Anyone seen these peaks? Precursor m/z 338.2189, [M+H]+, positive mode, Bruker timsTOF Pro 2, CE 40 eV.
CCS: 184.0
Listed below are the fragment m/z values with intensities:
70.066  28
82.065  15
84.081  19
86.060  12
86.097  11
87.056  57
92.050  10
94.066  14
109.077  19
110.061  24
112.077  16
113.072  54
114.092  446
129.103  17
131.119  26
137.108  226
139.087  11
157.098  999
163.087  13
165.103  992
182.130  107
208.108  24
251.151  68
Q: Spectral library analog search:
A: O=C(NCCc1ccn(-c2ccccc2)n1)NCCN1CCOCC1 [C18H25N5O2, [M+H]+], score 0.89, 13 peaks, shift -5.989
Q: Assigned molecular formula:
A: C16H27N5O3
Q: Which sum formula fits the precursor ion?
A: C16H28N5O3+
Q: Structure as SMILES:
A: CCc1n[nH]c(=O)c(CNC(=O)NCCN2CCOCC2)c1CC
